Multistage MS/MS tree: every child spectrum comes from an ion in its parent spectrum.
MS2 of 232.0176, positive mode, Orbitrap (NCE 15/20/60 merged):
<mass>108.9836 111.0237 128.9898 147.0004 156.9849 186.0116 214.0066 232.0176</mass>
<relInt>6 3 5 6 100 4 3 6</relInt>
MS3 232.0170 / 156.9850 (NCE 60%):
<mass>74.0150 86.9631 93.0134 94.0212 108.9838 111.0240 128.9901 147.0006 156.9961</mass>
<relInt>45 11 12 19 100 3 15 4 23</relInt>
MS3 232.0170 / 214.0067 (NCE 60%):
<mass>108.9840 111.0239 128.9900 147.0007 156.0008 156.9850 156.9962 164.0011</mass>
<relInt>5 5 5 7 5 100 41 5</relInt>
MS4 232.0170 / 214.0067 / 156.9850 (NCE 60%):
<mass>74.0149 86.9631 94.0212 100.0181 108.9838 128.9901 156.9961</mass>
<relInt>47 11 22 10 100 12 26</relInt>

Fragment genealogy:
C9H8ClFNO3+, minus C2H5NO2 gives C7H3ClFO+
C9H8ClFNO3+, minus H2O gives C9H6ClFNO2+, minus C2H3NO gives C7H3ClFO+
- Anyone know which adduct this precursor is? [M+H]+
- what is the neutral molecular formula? C9H7ClFNO3
- Structure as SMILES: O=C(O)CNC(=O)c1c(F)cccc1Cl
